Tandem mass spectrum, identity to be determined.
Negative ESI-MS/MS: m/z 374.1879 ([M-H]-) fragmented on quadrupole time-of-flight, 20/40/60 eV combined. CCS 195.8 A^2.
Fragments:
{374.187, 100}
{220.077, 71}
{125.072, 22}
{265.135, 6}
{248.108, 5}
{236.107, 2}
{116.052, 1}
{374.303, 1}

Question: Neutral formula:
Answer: C23H25N3O2
Question: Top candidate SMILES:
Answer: c12ccccc1[nH]cc2C(CNC(=O)C12CC(CN1)C2)c1ccc(OC)cc1
